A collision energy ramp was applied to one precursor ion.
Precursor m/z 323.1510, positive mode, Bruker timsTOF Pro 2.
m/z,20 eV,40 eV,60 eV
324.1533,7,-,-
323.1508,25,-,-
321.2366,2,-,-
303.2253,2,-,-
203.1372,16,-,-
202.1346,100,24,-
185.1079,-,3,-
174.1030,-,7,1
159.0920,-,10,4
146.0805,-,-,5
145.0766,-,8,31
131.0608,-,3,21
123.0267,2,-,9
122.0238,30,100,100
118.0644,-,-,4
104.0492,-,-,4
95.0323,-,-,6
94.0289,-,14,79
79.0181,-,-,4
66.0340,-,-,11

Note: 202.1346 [C12H16N3+] is the top peak at low CE, replaced by 122.0238 [C6H4NO2+] once the energy is high.
ADDUCT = [M+H]+
FRAGMENTS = 202.1346 C12H16N3+, 145.0766 C9H9N2+, 131.0608 C8H7N2+, 122.0238 C6H4NO2+, 94.0289 C5H4NO+, 66.0340 C4H4N+
FORMULA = C18H18N4O2
SMILES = N#Cc1ccccc1N1CCCN(C(=O)c2ccc(O)nc2)CC1
NAME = 2-[4-(6-hydroxypyridine-3-carbonyl)-1,4-diazepan-1-yl]benzonitrile
